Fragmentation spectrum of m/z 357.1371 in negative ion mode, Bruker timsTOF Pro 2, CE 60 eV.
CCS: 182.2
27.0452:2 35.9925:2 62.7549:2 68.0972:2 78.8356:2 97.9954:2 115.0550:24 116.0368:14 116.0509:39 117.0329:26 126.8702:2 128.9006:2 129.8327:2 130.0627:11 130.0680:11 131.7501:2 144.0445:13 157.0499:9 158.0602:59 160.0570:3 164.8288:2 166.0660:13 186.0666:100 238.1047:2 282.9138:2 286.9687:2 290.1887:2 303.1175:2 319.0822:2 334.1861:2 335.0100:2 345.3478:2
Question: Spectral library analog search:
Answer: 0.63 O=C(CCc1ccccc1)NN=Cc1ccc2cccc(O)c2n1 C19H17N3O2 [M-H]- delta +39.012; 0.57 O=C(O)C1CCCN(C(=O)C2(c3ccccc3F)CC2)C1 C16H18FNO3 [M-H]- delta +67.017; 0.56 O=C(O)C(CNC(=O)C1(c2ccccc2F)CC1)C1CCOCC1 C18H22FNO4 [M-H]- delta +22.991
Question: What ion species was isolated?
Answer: [M-H]-
Question: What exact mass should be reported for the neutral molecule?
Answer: 358.1441
Question: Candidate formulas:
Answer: C18H19FN4O3 (+0.7 ppm), C11H19FN10OS (-1.2 ppm), C14H27FO7S (-5.0 ppm); 75 CHNOPSFCl formulas within 10 ppm
Question: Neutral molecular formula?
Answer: C18H19FN4O3
Question: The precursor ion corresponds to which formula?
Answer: C18H18FN4O3-
Question: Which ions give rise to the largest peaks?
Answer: 166.0660 C12H8N-; 158.0602 C10H8NO-; 144.0445 C9H6NO-; 117.0329 C8H5O-; 115.0550 C9H7-
Question: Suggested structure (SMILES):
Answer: Nc1nnc(C23COCC2CN(C(=O)C2(c4ccccc4F)CC2)C3)o1
